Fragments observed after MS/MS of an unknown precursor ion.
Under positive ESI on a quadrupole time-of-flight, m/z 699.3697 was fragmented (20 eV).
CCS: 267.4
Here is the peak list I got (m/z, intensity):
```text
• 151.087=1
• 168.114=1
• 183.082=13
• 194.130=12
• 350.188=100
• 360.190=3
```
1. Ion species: [2M+H]+
2. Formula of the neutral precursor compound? C18H24FN3O3
3. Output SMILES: COc1cc(F)c(C(C)NC(=O)c2cnn(C(C)(C)C)c2)cc1OC
